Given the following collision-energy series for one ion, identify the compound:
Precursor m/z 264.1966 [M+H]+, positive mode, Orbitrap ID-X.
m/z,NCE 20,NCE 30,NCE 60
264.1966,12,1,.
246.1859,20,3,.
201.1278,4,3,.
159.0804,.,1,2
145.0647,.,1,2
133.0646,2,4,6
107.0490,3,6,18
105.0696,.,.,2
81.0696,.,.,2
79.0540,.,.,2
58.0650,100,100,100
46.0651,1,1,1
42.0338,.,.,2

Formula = C16H25NO2
Name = Desvenlafaxine
Smiles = CN(C)CC(c1ccc(O)cc1)C1(O)CCCCC1
